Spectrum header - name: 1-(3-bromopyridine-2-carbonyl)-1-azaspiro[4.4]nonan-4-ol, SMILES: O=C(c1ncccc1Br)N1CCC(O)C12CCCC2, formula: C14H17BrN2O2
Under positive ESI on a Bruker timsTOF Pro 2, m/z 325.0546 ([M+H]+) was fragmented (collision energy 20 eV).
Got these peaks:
       m/z     height
   79.0546         22
  107.0862         36
  125.0970          5
  183.9397         17
  200.9666        100
  212.9665         14
  307.0440         19
  325.0551          6
